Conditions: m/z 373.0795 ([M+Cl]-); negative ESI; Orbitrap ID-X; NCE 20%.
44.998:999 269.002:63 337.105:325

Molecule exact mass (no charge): 338.1103. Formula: C14H13F3N6O. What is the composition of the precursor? C14H13ClF3N6O-. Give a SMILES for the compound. Cn1nc(C(F)(F)F)c2cc(C(=O)NCCn3cccn3)cnc21.
